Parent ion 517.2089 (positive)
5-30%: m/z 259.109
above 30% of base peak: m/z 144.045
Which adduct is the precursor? [2M+H]+. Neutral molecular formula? C14H14N2O3. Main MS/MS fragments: 259.109 C14H15N2O3+, 144.045 C9H6NO+. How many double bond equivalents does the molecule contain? 9. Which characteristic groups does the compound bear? carboxylic acid; amide; benzene ring; indole. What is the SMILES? O=C(O)CN(C(=O)c1ccc2[nH]ccc2c1)C1CC1. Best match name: 2-[N-cyclopropyl-1-(1H-indol-5-yl)formamido]acetic acid. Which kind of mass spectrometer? Bruker timsTOF Pro 2. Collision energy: 40 eV. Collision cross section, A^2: 215.3.
